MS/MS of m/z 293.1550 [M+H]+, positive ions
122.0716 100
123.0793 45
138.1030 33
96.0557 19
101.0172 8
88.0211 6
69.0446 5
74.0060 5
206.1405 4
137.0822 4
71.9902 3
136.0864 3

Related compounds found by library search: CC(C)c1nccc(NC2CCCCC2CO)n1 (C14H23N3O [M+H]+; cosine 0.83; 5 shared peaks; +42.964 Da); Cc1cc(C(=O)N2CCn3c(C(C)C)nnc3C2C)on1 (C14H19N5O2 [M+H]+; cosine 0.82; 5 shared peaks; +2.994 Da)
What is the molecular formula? C13H20N6S
Give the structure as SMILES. CCc1nsc(N2CCn3c(C(C)C)nnc3C2C)n1
Instrument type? Bruker timsTOF Pro 2
Collision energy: 60 eV
CCS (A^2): 171.5
